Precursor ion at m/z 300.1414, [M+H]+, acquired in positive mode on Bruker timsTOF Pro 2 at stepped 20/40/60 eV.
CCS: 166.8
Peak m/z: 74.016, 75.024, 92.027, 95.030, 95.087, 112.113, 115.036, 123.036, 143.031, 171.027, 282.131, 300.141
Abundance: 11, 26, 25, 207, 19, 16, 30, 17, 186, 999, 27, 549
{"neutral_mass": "299.1333", "formula": "C15H19F2NO3", "smiles": "CC1CC(CO)CCN1C(=O)c1cccc(OC(F)F)c1", "name": "rac-[(2R,4R)-1-[3-(difluoromethoxy)benzoyl]-2-methylpiperidin-4-yl]methanol"}
